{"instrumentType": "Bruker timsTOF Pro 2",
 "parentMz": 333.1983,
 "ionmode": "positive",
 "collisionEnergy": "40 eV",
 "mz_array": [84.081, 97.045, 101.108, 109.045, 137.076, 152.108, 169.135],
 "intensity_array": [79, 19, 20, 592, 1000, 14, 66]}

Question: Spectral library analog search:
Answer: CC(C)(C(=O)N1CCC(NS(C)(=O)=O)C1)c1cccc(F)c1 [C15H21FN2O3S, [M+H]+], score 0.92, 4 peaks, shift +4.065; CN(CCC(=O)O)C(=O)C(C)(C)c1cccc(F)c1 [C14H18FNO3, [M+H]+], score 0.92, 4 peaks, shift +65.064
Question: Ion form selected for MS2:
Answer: [M+H]+
Question: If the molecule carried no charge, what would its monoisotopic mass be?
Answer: 332.1900
Question: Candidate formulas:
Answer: C10H27F2N6O2P (+2.7 ppm), C19H25FN2O2 (+3.1 ppm), C16H29ClF4 (+4.9 ppm), C14H25F5N2O (+7.0 ppm), C18H33ClOS (-9.2 ppm); 27 CHNOPSFCl formulas within 10 ppm
Question: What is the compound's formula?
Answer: C19H25FN2O2
Question: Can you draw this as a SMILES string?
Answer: CC(C)(C(=O)N1CCC(NC(=O)C2CC2)CC1)c1cccc(F)c1
